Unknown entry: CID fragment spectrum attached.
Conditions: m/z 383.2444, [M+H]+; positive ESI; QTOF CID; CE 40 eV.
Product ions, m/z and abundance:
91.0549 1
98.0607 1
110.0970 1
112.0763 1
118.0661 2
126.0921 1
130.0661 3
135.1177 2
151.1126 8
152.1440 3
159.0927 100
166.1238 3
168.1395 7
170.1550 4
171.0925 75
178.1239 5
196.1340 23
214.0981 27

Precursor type [M+H]+; M(neutral) = 383.2444 - 1.0073 = 382.2371 Da.
Filtering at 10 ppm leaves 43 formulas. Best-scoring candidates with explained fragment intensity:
C22H30N4O2 +0.6 ppm, 100%
C15H27FN10O +4.7 ppm, 90%
C20H29F3N4 +7.0 ppm, 80%
C18H26N10 +7.7 ppm, 80%
The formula C22H30N4O2 best accounts for the observed fragments, at +0.6 ppm and RDBE 10.
Candidate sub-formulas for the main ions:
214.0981 C12H12N3O+, loss of C10H19NO
196.1340 C11H18NO2+, loss of C11H13N3
178.1239 C11H16NO+, loss of C11H15N3O
171.0925 C11H11N2+, loss of C11H20N2O2
168.1395 C10H18NO+, loss of C12H13N3O
159.0927 C10H11N2+, loss of C12H20N2O2
151.1126 C10H15O+, loss of C12H16N4O
For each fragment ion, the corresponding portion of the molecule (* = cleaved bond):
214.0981 *C(=O)NCc1cn(-c2ccccc2)nc1C
196.1340 *C(=O)N1CCCC(C2CCCCO2)C1
171.0925 *Cc1cn(-c2ccccc2)nc1C
168.1395 *N1CCCC(C2CCCCO2)C1
It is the C22H30N4O2 compound drawn as Cc1nn(-c2ccccc2)cc1CNC(=O)N1CCCC(C2CCCCO2)C1.
